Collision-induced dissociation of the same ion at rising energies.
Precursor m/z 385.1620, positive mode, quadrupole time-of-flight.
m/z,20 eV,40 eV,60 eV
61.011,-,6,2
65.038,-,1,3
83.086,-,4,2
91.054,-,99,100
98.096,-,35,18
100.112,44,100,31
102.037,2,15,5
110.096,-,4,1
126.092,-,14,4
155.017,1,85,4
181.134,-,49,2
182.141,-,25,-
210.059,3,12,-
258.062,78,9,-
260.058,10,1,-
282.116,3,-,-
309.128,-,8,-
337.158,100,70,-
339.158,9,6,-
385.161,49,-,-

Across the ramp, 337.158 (C17H25N2O3S+) is the base peak at the low end and 91.054 (C7H7+) at the high end.
adduct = [M+H]+
formula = C18H28N2O3S2
smiles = c1cc(S(=O)(=O)NC(CCSC)C(=O)N2CCC(C)CC2)ccc1C
